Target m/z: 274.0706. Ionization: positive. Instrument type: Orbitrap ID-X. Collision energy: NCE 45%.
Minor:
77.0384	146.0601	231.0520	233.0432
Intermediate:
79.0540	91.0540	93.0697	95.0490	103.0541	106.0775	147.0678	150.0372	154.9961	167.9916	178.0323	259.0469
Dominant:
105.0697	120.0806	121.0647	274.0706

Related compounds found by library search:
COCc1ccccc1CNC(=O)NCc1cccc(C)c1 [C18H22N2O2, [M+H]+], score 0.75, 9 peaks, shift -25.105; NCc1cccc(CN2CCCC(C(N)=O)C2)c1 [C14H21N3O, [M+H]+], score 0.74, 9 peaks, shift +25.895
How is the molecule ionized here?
[M+H]+
Deduce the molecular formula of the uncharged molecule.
C15H12FNOS
For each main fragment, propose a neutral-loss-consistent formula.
259.0469 C14H10FNOS+; 167.9916 C7H3FNOS+; 106.0775 C8H10+; 105.0697 C8H9+; 103.0541 C8H7+; 93.0697 C7H9+; 91.0540 C7H7+; 77.0384 C6H5+
What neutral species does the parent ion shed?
CH3 (a methyl radical) to 259.0469
Chemical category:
Organoheterocyclic compounds / Benzothiazoles
Best-matching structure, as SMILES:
Cc1ccc(C)c(-n2sc3cc(F)ccc3c2=O)c1
